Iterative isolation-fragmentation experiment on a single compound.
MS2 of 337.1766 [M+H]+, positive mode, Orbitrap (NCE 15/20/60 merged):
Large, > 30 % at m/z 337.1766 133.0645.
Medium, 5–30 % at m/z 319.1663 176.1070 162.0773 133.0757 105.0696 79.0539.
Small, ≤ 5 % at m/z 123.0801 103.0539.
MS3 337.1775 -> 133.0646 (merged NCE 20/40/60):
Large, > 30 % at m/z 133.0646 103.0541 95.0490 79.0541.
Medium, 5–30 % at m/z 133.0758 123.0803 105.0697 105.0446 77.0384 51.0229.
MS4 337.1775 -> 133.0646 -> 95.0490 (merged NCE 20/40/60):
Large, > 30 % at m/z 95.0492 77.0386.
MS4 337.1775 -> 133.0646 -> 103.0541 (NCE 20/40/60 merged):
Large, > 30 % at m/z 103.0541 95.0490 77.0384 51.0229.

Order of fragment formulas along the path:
C18H21N6O+ -(C9H12N6)-> C9H9O+ -(C3H2)-> C6H7O+
C18H21N6O+ -(C9H12N6)-> C9H9O+ -(CH2O)-> C8H7+
formula: C18H20N6O
smiles: n1cccn1-c1cc(NCCNC(=O)c2ccc(CC)cc2)ncn1
